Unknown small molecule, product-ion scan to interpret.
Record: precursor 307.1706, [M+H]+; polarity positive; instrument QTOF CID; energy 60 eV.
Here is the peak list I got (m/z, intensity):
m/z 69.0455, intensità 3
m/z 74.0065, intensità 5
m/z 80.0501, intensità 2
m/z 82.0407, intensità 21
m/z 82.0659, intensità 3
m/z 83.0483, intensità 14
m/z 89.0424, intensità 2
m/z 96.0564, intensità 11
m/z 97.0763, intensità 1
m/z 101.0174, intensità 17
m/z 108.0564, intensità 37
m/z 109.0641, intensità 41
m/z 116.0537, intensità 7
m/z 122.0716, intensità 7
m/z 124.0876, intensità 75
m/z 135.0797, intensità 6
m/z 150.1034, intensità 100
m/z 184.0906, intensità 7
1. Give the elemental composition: C14H22N6S
2. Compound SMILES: C1CCc2nnc(C(C)Nc3nc(C(C)(C)C)ns3)n2C1
